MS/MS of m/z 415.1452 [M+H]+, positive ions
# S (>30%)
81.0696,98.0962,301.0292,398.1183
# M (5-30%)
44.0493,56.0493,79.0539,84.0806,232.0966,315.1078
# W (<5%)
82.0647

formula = C17H20F6N2O3
fragments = 301.0292 C11H7F6O3+, 98.0962 C6H12N+, 81.0696 C6H9+
diagnostic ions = 84.0806 = tetrahydropyridinium (piperidine type)
smiles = O=C(NCC1CCCCN1)c1cc(OCC(F)(F)F)ccc1OCC(F)(F)F
name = flecainide
instrument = Orbitrap ID-X
collision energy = 45% (normalized)
